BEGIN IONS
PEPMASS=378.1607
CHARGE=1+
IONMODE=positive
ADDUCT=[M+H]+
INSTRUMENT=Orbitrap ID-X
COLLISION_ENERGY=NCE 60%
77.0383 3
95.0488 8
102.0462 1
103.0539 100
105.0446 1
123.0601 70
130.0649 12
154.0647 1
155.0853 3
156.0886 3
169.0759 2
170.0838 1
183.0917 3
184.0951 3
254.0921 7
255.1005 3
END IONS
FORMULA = C22H20FN3O2
GROUPS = imide; benzene ring; indole; aryl fluoride
SMILES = Cc1[nH]c2ccccc2c1C1=C(NCCc2ccc(F)cc2)C(=O)N(C)C1=O
NAME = IM-12
